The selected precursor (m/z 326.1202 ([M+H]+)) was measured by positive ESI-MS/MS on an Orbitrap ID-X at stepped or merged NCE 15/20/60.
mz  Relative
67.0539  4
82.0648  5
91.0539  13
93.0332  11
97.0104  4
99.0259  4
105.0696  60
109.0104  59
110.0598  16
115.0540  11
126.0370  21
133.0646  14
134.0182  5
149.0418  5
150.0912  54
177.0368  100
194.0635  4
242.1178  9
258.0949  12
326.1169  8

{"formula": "C19H19NO2S", "groups": "amide; benzene ring; furan; thiophene", "smiles": "O=C(CCc1ccccc1)NCC(c1ccco1)c1cccs1"}
